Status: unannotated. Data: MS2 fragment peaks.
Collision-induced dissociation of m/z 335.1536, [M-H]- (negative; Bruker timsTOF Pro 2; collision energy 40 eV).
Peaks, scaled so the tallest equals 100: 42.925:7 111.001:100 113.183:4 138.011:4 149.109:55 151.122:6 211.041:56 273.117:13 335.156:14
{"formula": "C18H25ClN2O2", "smiles": "CC(O)C(=O)NC(c1ccc(Cl)cc1)C1CC2CCC(C1)N2C"}
